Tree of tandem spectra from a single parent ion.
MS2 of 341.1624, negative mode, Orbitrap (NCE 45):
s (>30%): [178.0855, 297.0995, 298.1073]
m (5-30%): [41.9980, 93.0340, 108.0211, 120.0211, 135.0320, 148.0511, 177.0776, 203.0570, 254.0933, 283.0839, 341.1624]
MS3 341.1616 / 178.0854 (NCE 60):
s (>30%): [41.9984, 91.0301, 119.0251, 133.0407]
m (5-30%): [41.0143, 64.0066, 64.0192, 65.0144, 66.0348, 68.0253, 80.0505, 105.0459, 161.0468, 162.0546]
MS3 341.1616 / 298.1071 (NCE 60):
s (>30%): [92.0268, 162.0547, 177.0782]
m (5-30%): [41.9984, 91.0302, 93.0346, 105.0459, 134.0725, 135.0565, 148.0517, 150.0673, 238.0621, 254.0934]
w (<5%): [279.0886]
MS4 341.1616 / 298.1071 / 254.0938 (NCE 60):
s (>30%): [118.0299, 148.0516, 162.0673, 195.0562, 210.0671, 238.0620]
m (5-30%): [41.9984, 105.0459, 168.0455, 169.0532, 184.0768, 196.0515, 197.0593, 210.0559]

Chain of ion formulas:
C18H21N4O3-, minus C10H11O2 gives C8H10N4O-
C18H21N4O3-, minus C3H7 gives C15H14N4O3-, minus CH2NO gives C14H12N3O2-
Adduct: [M-H]-
Formula: C18H22N4O3
Smiles: CC(C)Oc1ccc(C(=O)Nc2nn(C)c3c2C(C)CC(=O)N3)cc1
